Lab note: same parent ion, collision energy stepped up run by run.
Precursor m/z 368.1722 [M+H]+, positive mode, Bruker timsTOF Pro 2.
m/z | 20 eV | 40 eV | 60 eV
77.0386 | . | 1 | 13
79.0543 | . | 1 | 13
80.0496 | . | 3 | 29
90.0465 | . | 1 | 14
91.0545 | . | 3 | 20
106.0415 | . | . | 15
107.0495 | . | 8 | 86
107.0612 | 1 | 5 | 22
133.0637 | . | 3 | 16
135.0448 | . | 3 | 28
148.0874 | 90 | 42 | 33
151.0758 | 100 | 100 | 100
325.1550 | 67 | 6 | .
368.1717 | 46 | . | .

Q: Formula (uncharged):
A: C19H21N5O3
Q: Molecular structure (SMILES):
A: COc1ccc(CCC(=O)Nc2cccc(-n3nnnc3C)c2)cc1OC
Q: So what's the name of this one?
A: 3-(3,4-dimethoxyphenyl)-N-[3-(5-methyl-1H-1,2,3,4-tetrazol-1-yl)phenyl]propanamide
